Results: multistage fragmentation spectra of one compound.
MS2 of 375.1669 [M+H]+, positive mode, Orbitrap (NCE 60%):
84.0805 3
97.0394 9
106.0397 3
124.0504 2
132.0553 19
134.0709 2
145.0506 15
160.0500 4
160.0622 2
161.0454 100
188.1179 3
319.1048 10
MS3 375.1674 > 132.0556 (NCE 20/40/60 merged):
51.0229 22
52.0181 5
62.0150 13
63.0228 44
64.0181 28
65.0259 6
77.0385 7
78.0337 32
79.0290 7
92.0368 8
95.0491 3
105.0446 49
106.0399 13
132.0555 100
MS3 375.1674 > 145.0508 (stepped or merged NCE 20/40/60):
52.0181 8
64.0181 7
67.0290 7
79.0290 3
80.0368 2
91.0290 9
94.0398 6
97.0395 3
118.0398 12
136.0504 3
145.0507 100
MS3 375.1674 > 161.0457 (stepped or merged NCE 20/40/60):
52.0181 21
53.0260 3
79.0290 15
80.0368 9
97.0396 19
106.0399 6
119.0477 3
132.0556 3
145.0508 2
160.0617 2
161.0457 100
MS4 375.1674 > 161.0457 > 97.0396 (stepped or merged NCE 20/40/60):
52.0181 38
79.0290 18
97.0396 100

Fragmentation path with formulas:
C19H19N8O+ -(C12H13N5O)-> C7H6N3+
Q: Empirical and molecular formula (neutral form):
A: C19H18N8O
Q: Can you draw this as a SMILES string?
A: CCC(C)n1ncc2c(-c3nc(-c4cnc5cnccn45)no3)cc(C)nc21
